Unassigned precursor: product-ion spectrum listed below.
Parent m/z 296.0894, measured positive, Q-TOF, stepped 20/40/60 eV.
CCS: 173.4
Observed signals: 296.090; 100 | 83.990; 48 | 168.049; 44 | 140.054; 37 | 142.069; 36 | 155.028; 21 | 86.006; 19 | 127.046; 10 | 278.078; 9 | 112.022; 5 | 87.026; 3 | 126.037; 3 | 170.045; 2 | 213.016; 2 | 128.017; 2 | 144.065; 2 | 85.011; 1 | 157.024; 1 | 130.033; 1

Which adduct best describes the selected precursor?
[M+H]+
Based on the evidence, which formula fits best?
C13H17N3OS2
Can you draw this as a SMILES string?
Cc1nc(NC(=O)c2cnc(C(C)(C)C)s2)sc1C
